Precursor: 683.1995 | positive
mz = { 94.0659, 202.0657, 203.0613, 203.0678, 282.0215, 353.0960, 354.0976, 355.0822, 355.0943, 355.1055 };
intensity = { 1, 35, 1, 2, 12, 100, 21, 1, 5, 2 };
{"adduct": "[2M+Na]+", "neutral_mass": "330.1050", "formula": "C14H19FN2O4S", "smiles": "c1cc(F)cc(CC(CNS(=O)(=O)N2CCCC2)C(=O)O)c1", "name": "2-[(3-fluorophenyl)methyl]-3-[(pyrrolidine-1-sulfonyl)amino]propanoic acid", "instrument": "Bruker timsTOF Pro 2", "collision_energy": "40 eV", "ccs": "244.9"}
